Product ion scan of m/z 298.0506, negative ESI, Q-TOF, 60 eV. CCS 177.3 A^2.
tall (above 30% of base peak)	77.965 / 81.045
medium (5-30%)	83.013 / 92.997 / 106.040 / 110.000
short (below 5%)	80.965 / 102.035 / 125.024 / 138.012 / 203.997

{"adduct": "[M-H]-", "neutral_mass": "299.0576", "fragments": "92.997 C5HO2-; 81.045 C4H5N2-; 77.965 NO2S-", "formula": "C11H13N3O5S", "smiles": "COC(=O)c1ccc(S(=O)(=O)NCc2c[nH]nc2C)o1", "name": "methyl 5-{[(3-methyl-1H-pyrazol-4-yl)methyl]sulfamoyl}furan-2-carboxylate"}
